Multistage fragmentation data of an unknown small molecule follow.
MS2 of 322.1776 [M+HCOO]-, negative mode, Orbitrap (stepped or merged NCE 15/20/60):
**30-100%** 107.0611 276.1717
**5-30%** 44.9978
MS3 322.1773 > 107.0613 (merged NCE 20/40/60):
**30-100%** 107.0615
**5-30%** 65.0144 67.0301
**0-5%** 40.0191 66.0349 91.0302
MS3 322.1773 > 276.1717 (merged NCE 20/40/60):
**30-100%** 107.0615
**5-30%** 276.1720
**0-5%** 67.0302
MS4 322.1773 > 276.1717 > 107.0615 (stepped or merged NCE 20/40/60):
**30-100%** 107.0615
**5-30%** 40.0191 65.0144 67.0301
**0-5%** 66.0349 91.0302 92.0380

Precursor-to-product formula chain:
C16H24N3O4- -(C10H17NO4)-> C6H7N2-
C16H24N3O4- -(CH2O2)-> C15H22N3O2- -(C9H15NO2)-> C6H7N2-
formula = C15H23N3O2
smiles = Cc1cc(NC(=O)NC2CC(C)(C)OC2(C)C)ccn1
